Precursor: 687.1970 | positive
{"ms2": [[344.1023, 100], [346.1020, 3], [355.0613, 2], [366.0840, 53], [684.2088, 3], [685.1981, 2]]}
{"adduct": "[2M+H]+", "formula": "C15H13F4N3O2", "instrument": "Bruker timsTOF Pro 2", "collision_energy": "20 eV", "ccs": "242.1"}
